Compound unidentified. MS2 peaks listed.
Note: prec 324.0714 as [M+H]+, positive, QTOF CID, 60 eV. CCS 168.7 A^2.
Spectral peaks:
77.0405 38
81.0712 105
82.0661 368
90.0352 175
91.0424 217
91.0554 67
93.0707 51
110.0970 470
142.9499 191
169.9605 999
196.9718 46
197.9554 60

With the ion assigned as [M+H]+, the free molecule has mass 324.0714 - 1.0073 = 323.0641.
Allowing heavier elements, C14H18BrN3O fits at +2.5 ppm (RDBE 7).
Fragment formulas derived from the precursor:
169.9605 C6H5BrN+, loss of C8H14N2O
110.0970 C7H12N+, loss of C7H7BrN2O
91.0554 C7H7+, loss of C7H12BrN3O
91.0424 C6H5N+, loss of C8H14BrN2O
90.0352 C6H4N+, loss of C8H15BrN2O
82.0661 C5H8N+, loss of C9H11BrN2O
81.0712 C6H9+, loss of C8H10BrN3O
Our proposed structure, Cc1ccc(Br)c(C(=O)NC23CCCC2NCC3)n1, matches the formula C14H18BrN3O.
